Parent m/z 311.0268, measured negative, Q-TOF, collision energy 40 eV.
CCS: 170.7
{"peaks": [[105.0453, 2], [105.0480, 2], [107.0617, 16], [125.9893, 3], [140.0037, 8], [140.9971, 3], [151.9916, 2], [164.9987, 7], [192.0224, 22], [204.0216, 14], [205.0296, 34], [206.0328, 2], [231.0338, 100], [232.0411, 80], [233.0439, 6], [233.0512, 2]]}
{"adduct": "[M-H]-", "neutral_mass": "312.0335", "formula": "C13H13ClN2O3S", "smiles": "c1cnc(NS(=O)(=O)c2ccc(OC)c(Cl)c2)cc1C"}
